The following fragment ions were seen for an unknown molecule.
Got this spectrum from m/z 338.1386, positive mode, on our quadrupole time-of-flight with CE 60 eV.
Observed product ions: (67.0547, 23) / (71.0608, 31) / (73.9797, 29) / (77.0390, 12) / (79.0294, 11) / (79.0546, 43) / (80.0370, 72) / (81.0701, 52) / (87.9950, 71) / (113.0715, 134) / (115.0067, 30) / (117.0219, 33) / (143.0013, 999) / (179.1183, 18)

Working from [M+H]+: M = 338.1386 - 1.0073 = 337.1313 Da.
Mass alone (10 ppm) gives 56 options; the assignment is C15H20ClN5O2, error +2.3 ppm, RDBE 8.
Product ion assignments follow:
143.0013 C5H4ClN2O+, loss of C10H17N3O
117.0219 C4H6ClN2+, loss of C11H15N3O2
113.0715 C5H9N2O+, loss of C10H12ClN3O
81.0701 C6H9+, loss of C9H12ClN5O2
80.0370 C4H4N2+, loss of C11H17ClN3O2
79.0546 C6H7+, loss of C9H14ClN5O2
71.0608 C3H7N2+, loss of C12H14ClN3O2
For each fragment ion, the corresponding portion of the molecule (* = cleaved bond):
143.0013 *C(=O)c1c(Cl)cnn1C
117.0219 *c1c(Cl)cnn1C
113.0715 *Cc1nnc(CC)o1
81.0701 *CC1CCC(*)C1
The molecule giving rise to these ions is c1(CC)nnc(CC2CCC(NC(=O)c3c(Cl)cnn3C)C2)o1 (C15H20ClN5O2).
